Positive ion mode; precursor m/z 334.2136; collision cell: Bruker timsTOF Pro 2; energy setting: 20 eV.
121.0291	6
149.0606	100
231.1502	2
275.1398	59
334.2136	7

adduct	[M+H]+
formula	C18H27N3O3
fragments	275.1398 C15H19N2O3+; 149.0606 C9H9O2+; 121.0291 C7H5O2+
smiles	CCOc1ccc(C(=O)N2CCC(NC(=O)N(C)CC)CC2)cc1
name	1-[1-(4-ethoxybenzoyl)piperidin-4-yl]-3-ethyl-3-methylurea
